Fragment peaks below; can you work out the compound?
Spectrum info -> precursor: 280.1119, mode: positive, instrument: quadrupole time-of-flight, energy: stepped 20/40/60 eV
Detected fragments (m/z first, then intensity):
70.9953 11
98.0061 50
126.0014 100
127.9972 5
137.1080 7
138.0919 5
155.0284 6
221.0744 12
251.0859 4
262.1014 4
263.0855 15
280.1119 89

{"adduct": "[M+H]+", "formula": "C13H17N3O2S", "smiles": "Cc1cc(C(=O)N2CCC3NC(=O)CCC3C2)ns1"}
